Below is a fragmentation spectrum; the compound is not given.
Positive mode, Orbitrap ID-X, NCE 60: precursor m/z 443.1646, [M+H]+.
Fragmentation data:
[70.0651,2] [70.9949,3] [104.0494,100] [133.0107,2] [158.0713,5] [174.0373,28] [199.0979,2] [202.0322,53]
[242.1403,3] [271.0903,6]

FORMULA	C24H22N6OS
GROUPS	amide; benzene ring; pyridine; piperazine; thiazole
SMILES	Cc1nc(-c2ccccc2)sc1C(=O)N1CCN(c2ccc(-c3ccncc3)nn2)CC1
